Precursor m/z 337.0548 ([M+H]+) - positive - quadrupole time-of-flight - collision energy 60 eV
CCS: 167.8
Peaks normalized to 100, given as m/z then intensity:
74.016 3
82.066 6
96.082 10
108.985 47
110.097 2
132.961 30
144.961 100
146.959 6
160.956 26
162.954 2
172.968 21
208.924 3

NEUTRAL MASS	336.0466
FORMULA	C13H18Cl2N2O2S
SMILES	CC(N)C1CCCN(S(=O)(=O)c2c(Cl)cccc2Cl)C1
